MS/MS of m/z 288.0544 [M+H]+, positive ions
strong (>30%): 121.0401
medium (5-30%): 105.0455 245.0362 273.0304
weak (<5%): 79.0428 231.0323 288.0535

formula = C14H10ClN3O2
rdbe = 11
smiles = COc1ccc(Cl)cc1-c1nc(-c2ccncc2)no1
instrument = Bruker timsTOF Pro 2
collision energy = 40 eV
ccs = 171.8
